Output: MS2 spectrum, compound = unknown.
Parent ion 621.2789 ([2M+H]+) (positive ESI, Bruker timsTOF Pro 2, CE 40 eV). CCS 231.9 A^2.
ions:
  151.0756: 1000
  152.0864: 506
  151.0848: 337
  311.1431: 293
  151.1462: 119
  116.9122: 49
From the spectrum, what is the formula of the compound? C15H22N2O3S
Which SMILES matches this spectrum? CCN(Cc1ccc(OC)c(OC)c1)C(=O)C1CSCN1
